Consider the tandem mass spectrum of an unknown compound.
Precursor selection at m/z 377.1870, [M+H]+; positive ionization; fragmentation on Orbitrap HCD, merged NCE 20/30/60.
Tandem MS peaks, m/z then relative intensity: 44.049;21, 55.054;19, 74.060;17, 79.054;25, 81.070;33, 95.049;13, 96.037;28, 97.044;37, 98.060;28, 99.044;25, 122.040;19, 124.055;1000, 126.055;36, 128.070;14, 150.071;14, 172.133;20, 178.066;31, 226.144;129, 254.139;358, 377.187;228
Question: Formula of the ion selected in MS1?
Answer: C20H26FN2O4+
Question: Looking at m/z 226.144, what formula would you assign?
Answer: C12H20NO3+
Question: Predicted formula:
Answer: C20H25FN2O4
Question: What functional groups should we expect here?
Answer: amide, lactam, benzene ring, aryl fluoride
Question: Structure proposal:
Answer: O=C(C1CC(=O)N(c2ccc(F)cc2)C1)N1CCOCC2(CCOCC2)C1
